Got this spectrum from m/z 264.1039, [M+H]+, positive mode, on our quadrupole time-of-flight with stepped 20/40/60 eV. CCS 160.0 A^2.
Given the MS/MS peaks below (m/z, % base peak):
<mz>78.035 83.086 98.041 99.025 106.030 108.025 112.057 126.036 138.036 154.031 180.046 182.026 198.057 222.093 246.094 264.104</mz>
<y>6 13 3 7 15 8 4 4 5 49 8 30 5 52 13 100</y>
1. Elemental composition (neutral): C14H14FNO3
2. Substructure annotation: carboxylic acid; amide; benzene ring; aryl fluoride
3. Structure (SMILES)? c1cc(F)c(NC(=O)CC2C=CCC2)cc1C(=O)O
4. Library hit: 3-[2-(cyclopent-2-en-1-yl)acetamido]-4-fluorobenzoic acid
